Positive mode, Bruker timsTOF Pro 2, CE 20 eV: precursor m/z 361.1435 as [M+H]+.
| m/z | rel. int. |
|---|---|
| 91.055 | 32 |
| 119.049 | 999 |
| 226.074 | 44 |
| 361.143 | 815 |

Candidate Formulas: C21H22F2OS (+0.8 ppm), C18H23F3O2S (-2.4 ppm), C18H21ClN4O2 (+2.6 ppm); 91 CHNOPSFCl formulas within 10 ppm
Formula: C18H21ClN4O2
Precursor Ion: C18H22ClN4O2+
Smiles: Cc1ccc(C(=O)NC2CCN(c3cnn(C)c(=O)c3Cl)CC2)cc1
Name: N-[1-(5-chloro-1-methyl-6-oxo-1,6-dihydropyridazin-4-yl)piperidin-4-yl]-4-methylbenzamide
